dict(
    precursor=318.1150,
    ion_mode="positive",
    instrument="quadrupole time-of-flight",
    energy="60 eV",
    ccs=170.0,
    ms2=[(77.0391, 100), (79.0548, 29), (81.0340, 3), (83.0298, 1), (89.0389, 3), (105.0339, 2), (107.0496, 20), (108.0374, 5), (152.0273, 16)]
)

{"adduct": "[M+H]+", "formula": "C14H17F2NO5", "smiles": "CN(Cc1ccc(CO)c2c1OC(F)(F)O2)C1COCC1O"}
